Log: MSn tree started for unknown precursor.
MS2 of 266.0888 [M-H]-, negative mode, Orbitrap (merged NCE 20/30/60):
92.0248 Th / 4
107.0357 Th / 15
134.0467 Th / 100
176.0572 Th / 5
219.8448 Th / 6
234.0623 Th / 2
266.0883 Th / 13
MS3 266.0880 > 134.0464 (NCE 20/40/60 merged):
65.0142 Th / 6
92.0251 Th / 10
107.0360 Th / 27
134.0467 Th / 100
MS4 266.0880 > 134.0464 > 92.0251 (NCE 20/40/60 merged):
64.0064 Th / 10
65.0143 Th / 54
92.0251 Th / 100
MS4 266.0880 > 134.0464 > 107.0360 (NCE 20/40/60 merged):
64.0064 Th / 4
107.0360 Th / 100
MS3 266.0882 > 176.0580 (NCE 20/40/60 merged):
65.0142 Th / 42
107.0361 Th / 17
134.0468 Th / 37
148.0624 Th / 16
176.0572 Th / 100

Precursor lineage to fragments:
C10H12N5O4- -(C3H6O3)-> C7H6N5O-
1. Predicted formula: C10H13N5O4
2. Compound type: Nucleosides, nucleotides, and analogues > Purine nucleosides
3. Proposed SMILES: C1(O)C(CO)OC(n2cnc3c(N)ncnc32)C1O
4. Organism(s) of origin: Crocus sativus, Ophiocordyceps sinensis, Panax ginseng, among others
